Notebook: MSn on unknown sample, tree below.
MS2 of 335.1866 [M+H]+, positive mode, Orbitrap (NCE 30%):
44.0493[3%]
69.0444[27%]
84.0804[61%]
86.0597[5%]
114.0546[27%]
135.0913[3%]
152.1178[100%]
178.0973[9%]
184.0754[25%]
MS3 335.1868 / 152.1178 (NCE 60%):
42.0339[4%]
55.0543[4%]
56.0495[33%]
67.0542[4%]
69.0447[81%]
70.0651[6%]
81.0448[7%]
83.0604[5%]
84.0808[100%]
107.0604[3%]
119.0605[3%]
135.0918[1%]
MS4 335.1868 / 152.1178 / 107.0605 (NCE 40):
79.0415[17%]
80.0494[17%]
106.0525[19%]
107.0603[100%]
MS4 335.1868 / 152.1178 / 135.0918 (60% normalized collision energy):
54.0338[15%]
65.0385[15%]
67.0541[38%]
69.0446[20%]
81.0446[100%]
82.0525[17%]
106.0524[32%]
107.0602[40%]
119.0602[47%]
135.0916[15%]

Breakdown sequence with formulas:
C20H23N4O+, minus C12H9NO gives C8H14N3+, minus C2H7N gives C6H7N2+
C20H23N4O+, minus C12H9NO gives C8H14N3+, minus H3N gives C8H11N2+
{"formula": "C20H22N4O", "smiles": "O=C(c1ccc(Cc2ccccc2)[nH]1)N1CCCCC1c1ncc[nH]1"}
